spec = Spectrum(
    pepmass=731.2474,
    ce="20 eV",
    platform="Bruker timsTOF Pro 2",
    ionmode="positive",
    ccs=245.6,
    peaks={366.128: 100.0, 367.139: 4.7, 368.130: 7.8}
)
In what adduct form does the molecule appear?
[2M+H]+
Suggest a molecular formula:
C17H20FN3O3S
Parent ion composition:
C34H41F2N6O6S2+
Interpreted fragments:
366.128 C17H21FN3O3S+
